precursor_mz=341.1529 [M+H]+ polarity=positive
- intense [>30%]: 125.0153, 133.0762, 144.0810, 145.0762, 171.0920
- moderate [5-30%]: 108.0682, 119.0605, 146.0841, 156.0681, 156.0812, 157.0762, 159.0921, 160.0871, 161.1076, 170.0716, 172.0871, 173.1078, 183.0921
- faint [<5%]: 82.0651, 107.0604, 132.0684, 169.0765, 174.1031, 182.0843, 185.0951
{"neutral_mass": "340.1455", "formula": "C19H21ClN4", "precursor_ion": "C19H22ClN4+", "fragments": "183.0921 C12H11N2+, 171.0920 C11H11N2+, 161.1076 C10H13N2+, 160.0871 C9H10N3+, 145.0762 C9H9N2+, 144.0810 C10H10N+, 133.0762 C8H9N2+, 125.0153 C7H6Cl+", "diagnostic_ions": "125.0153 = chlorobenzyl", "rdbe": "11", "smiles": "Clc1cccc(CN=C2Nc3ccccc3NC23CCNCC3)c1", "name": "Liproxstatin-1", "instrument": "Orbitrap ID-X", "collision_energy": "60% (normalized)"}
